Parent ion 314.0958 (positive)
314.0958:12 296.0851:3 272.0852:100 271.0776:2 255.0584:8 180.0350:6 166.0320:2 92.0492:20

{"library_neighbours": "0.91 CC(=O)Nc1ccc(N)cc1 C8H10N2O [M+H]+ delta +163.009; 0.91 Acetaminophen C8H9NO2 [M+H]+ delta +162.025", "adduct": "[M+H]+", "candidate_formulas": "C16H15N3O2S (+0.1 ppm), C16H12F5N (-1.5 ppm), C11H18F2NO5P (-1.7 ppm); 24 CHNOPSFCl formulas within 5 ppm", "formula": "C16H15N3O2S", "precursor_ion": "C16H16N3O2S+", "fragments": "296.0851 C16H14N3OS+, 272.0852 C14H14N3OS+, 255.0584 C14H11N2OS+, 180.0350 C8H8N2OS+, 92.0492 C6H6N+", "neutral_losses": "H2O (water) to 296.0851; C2H2O (ketene) to 272.0852", "smiles": "COc1cccc2sc(N(Cc3cccnc3)C(C)=O)nc12", "instrument": "Orbitrap ID-X", "collision_energy": "30% (normalized)"}
